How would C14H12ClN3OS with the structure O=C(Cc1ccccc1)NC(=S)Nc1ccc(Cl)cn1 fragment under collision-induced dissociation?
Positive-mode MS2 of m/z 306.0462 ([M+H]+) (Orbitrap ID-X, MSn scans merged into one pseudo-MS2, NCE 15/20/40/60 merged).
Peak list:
170.978(100%) (C6H4ClN2S+),130.005(65%),76.018(30%) (C5H2N+),188.005(30%) (C6H7ClN3S+),91.054(25%) (C7H7+),
111.995(25%) (C5H3ClN+),136.076(13%) (C8H10NO+),145.982(11%),306.048(11%),129.021(10%) (C5H6ClN2+),
65.039(5%),75.010(5%) (C5HN+)
